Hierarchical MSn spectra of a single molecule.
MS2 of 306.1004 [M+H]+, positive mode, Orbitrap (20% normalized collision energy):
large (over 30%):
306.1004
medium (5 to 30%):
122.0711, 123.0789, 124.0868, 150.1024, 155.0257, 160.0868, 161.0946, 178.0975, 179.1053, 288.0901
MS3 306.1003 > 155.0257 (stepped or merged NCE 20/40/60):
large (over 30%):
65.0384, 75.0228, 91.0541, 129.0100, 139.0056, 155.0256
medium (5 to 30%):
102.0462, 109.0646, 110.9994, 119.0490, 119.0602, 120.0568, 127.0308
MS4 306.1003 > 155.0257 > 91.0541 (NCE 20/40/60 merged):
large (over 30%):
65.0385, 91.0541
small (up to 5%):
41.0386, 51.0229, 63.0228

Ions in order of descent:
C15H17ClN3O2+ -(C7H9N3O)-> C8H8ClO+ -(CHClO)-> C7H7+
formula	C15H16ClN3O2
smiles	Cc1cc(CNC(=O)C(C)Oc2cccc(Cl)c2)ncn1
